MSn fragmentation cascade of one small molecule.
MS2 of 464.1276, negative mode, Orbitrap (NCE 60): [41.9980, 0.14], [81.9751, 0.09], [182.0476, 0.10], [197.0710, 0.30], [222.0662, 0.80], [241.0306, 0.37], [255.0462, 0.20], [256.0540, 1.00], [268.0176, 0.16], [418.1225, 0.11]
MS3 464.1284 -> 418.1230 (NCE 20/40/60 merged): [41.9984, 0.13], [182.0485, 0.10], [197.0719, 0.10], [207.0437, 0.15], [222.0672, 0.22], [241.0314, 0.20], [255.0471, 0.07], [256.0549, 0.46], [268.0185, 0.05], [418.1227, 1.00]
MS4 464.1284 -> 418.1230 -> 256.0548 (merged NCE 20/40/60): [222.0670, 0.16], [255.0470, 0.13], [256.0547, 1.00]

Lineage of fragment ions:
C24H22N3O5S- -(CH2O2)-> C23H20N3O3S- -(C10H10O2)-> C13H10N3OS-
Give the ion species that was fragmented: [M+HCOO]-
Best-fit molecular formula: C23H21N3O3S
Which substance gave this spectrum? 3-(3-methoxyphenyl)-N-(6-methyl-5-oxo-5,6-dihydropyrido[2,3-b][1,5]benzothiazepin-9-yl)propanamide
Output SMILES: COc1cccc(CCC(=O)Nc2ccc3c(c2)Sc2ncccc2C(=O)N3C)c1
